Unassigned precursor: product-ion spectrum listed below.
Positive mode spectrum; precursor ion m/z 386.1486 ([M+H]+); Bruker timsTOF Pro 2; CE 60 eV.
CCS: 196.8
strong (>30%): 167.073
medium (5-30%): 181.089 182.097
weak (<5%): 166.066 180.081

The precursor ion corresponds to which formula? C21H19F3N3O+
Which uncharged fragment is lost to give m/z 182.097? C8H7F3N2O
Which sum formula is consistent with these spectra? C21H18F3N3O
Substructures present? amide; benzene ring; pyridine; trifluoromethyl
Give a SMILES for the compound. Cc1nc(C(F)(F)F)ccc1C(=O)NC(c1ccc(C)cc1)c1ccccn1
